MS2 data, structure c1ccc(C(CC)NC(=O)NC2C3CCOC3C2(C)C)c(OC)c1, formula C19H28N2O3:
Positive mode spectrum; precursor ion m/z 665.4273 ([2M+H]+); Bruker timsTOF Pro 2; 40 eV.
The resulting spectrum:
Product m/z|Intensity
140.1074|21
149.0966|100
185.1284|31
225.1617|12
